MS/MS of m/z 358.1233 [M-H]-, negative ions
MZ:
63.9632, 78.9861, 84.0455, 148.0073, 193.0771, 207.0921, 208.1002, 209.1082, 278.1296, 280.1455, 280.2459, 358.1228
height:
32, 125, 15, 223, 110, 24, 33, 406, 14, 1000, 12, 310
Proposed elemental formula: C18H21N3O3S. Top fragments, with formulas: 280.1455 C17H18N3O-; 209.1082 C14H13N2-; 148.0073 C4H6NO3S-. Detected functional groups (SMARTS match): amide; aniline nitrogen; sulfonamide; benzene ring. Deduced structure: CN(CC(=O)Nc1ccc(N2CCc3ccccc32)cc1)S(C)(=O)=O. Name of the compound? N-[4-(2,3-dihydro-1H-indol-1-yl)phenyl]-2-(N-methylmethanesulfonamido)acetamide. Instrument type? Bruker timsTOF Pro 2. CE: 20/40/60 eV combined. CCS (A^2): 194.7.
